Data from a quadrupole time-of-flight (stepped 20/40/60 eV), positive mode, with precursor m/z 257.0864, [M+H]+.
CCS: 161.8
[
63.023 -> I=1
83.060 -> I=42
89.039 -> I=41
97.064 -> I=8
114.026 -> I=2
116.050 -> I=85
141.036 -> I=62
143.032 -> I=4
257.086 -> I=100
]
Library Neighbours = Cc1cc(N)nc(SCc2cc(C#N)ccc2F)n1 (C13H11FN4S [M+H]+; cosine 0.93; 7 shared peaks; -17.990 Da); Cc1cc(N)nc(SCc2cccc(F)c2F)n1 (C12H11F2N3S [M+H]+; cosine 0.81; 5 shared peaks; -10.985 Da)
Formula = C13H12N4S
Smiles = Cc1cc(N)nc(SCc2cccc(C#N)c2)n1
